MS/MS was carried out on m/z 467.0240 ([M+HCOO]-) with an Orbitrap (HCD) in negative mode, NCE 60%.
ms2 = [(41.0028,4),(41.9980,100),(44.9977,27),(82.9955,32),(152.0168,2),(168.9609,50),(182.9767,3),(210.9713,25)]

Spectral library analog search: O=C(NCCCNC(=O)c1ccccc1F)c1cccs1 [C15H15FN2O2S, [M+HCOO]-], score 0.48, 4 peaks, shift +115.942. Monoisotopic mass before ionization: 422.0259. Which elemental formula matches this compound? C19H16Cl2N2O3S. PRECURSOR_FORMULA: C20H17Cl2N2O5S-. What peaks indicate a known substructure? 41.9980 = cyanate. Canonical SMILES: C(CCNC(=O)c1ccc(-c2ccc(Cl)c(Cl)c2)o1)NC(=O)c1cccs1.
